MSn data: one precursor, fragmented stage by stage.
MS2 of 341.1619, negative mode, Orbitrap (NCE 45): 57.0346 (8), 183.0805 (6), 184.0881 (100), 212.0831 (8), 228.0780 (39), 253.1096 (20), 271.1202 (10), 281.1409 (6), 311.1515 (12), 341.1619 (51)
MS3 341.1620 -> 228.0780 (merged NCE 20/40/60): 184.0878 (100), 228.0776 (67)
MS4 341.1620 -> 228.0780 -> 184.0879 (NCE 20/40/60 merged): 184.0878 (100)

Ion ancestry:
C18H21N4O3- -(C6H11NO)-> C12H10N3O2- -(CO2)-> C11H10N3-
Ion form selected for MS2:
[M-H]-
Suggest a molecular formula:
C18H22N4O3
Canonical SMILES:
O=C(c1ccc(-c2n[nH]c(C3CC3)n2)cc1)N1CCOCC1CCO
